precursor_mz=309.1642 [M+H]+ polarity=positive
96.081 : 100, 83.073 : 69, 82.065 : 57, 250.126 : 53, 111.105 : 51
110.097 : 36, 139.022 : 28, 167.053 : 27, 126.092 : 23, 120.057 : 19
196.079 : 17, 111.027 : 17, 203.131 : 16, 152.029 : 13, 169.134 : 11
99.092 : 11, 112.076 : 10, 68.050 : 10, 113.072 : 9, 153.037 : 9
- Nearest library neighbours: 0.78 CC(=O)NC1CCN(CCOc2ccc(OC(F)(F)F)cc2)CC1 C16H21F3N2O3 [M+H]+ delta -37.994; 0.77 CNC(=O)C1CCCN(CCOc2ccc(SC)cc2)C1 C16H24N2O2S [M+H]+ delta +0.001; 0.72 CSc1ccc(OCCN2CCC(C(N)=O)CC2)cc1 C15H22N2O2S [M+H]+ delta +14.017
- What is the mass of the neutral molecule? 308.1558
- MolecularFormula: C16H24N2O2S
- Number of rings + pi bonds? 6
- What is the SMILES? CSc1ccc(OCCN2CCC(NC(C)=O)CC2)cc1
- Compound: N-(1-{2-[4-(methylsulfanyl)phenoxy]ethyl}piperidin-4-yl)acetamide
- MS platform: Bruker timsTOF Pro 2
- Collision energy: 40 eV
- CCS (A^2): 178.8
